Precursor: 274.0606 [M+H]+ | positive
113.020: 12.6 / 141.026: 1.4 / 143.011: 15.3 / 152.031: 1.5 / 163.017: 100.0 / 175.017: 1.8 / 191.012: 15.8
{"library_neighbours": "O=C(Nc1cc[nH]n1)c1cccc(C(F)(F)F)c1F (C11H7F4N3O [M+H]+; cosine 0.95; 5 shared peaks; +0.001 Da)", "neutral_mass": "273.0525", "candidate_formulas": "C11H7F4N3O (+2.9 ppm), C9H12FN5S2 (+5.5 ppm), C10H12ClN3O4 (+6.2 ppm), C8H11F4N3OS (-9.4 ppm); 36 CHNOPSFCl formulas within 10 ppm", "formula": "C11H7F4N3O", "precursor_ion": "C11H8F4N3O+", "fragments": "191.012 C8H3F4O+; 163.017 C7H3F4+", "smiles": "O=C(Nc1cn[nH]c1)c1cccc(C(F)(F)F)c1F", "instrument": "Bruker timsTOF Pro 2", "collision_energy": "60 eV"}
